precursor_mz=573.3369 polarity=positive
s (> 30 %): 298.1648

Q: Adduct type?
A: [2M+Na]+
Q: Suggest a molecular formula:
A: C14H21N5O
Q: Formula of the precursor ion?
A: C28H42N10NaO2+
Q: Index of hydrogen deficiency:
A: 7
Q: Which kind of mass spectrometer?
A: Bruker timsTOF Pro 2
Q: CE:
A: 20/40/60 eV combined
Q: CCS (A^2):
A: 277.4
